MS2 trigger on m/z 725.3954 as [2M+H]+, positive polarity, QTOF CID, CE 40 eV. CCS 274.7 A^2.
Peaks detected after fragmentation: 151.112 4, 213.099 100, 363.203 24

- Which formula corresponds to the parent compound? C18H26N4O4
- Structure, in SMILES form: C1C2CC3(O)CC1CC(NC(=O)c1cn(C4COCC4OC)nn1)(C2)C3
